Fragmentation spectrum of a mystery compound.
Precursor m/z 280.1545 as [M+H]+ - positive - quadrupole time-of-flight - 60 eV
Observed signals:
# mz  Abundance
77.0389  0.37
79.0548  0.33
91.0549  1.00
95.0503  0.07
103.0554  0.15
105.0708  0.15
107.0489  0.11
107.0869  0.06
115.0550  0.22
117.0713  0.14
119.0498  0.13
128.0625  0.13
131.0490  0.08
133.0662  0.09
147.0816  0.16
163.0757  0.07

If [M+H]+ is correct, the neutral compound is 280.1545 - 1.0073 = 279.1472 Da.
Mass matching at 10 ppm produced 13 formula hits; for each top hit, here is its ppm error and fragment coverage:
C15H21NO4 +0.6 ppm, 100%
C16H17N5 -4.2 ppm, 93%
C16H22FNS +5.5 ppm, 78%
C8H18FN7O3 +6.1 ppm, 45%
C13H18FN5O -8.3 ppm, 100%
Rather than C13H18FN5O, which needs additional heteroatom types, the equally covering C15H21NO4 is selected (+0.6 ppm, RDBE 6).
The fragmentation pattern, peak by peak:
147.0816 C10H11O+, loss of C5H11NO3
115.0550 C9H7+, loss of C6H15NO4
103.0554 C8H7+, loss of C7H15NO4
91.0549 C7H7+, loss of C8H15NO4; benzyl/tropylium
77.0389 C6H5+, loss of C9H17NO4; phenyl
Candidate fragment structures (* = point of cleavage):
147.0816 *Cc1cc2c(cc1*)CC(C)O2
We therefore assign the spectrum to CCOc1cc2c(cc1CN(C)CC(=O)O)OC(C)C2, a compound of formula C15H21NO4.
Stereochemistry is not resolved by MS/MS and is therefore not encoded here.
